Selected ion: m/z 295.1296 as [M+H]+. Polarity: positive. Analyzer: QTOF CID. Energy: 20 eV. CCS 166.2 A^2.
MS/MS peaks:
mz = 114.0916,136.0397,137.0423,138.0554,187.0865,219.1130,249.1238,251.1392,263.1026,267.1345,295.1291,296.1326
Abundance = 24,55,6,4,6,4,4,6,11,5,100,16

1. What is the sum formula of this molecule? C14H18N2O5
2. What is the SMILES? COCC1(C(=O)O)CCCN1C(=O)c1ccc(OC)nc1
3. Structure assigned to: 2-(methoxymethyl)-1-(6-methoxypyridine-3-carbonyl)pyrrolidine-2-carboxylic acid
